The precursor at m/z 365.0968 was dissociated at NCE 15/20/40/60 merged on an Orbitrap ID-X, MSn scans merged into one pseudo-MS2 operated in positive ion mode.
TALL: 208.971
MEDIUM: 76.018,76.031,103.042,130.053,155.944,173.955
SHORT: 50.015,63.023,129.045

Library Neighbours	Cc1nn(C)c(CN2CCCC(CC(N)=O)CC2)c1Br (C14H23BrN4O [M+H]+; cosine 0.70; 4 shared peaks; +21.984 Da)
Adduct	[M+H]+
Formula	C16H21BrN4O
Precursor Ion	C16H22BrN4O+
Fragments	208.971 C8H6BrN2+; 130.053 C8H6N2+; 129.045 C8H5N2+
Smiles	CC(=O)N1CCCC(CNCc2cnc3ccc(Br)cn23)C1
